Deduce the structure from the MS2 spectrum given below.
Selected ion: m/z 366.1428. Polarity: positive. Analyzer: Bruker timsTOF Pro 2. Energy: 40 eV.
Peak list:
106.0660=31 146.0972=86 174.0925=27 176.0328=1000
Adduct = [M+H]+
Neutral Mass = 365.1351
Precursor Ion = C18H19F3N3O2+
Fragments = 176.0328 C7H5F3NO+
Formula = C18H18F3N3O2
Rdbe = 10
Groups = amide; lactam; benzene ring; trifluoromethyl
Smiles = Cn1cc(C(=O)NC2CCCN(c3ccccc3)C2=O)c(C(F)(F)F)c1
Name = 1-methyl-N-(2-oxo-1-phenylpiperidin-3-yl)-4-(trifluoromethyl)-1H-pyrrole-3-carboxamide
